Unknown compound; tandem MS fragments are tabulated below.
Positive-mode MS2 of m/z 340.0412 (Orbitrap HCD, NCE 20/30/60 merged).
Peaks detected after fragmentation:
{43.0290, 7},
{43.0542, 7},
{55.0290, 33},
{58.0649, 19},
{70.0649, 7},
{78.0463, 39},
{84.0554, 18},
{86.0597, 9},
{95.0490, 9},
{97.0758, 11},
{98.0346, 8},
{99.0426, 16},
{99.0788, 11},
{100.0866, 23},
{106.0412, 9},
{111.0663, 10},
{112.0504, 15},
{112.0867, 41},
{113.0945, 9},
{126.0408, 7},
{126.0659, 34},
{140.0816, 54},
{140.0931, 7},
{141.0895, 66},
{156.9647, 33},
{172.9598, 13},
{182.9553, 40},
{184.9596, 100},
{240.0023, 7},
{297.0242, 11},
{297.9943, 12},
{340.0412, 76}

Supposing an [M+H]+ ion, M works out to 340.0412 - 1.0073 = 339.0339 Da.
The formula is C12H14BrN5O2 (+2.5 ppm, RDBE 8).
Assign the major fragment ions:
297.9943 C9H9BrN5O2+, loss of propene (C3H6)
184.9596 C7H6BrO+, loss of C5H9N5O
172.9598 C6H6BrO+, loss of C6H9N5O
156.9647 C6H6Br+, loss of C6H9N5O2
126.0408 C3H4N5O+, loss of C9H11BrO
111.0663 C4H7N4+, loss of C8H8BrNO2
106.0412 C7H6O+, loss of C5H9BrN5O
95.0490 C6H7O+, loss of C6H8BrN5O
78.0463 C6H6+, loss of C6H9BrN5O2
Q: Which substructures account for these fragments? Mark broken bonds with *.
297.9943 *n1nnnc1NC(=O)COc1ccc(Br)cc1
184.9596 *COc1ccc(Br)cc1
172.9598 *Oc1ccc(Br)cc1
156.9647 *c1ccc(Br)cc1
The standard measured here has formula C12H14BrN5O2 and structure CCCn1nnnc1NC(=O)COc1ccc(Br)cc1.
